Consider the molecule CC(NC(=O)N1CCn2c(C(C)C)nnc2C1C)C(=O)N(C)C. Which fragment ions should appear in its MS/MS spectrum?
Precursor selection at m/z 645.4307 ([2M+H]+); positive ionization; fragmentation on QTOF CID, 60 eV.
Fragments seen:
323.2199 242 C15H27N6O2+
278.1610 21 C13H20N5O2+
250.1667 999 C12H20N5O+
207.1241 88 C10H15N4O+
181.1452 257 C9H17N4+
143.0820 75 C6H11N2O2+
139.0873 76 C7H11N2O+
138.1030 50 C7H12N3+
Ion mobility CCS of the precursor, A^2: 237.9
